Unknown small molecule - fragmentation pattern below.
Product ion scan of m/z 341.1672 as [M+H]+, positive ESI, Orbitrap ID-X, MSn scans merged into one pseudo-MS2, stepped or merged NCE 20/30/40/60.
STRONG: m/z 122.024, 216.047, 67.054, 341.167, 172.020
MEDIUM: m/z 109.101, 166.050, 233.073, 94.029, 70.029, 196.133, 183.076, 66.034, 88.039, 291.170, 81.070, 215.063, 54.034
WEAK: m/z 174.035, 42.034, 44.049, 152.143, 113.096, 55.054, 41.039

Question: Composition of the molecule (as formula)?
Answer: C17H22F2N2O3
Question: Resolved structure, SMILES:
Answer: O=C(c1ccc(OC(F)F)nc1)N1CCOC2(CCCCCC2)C1
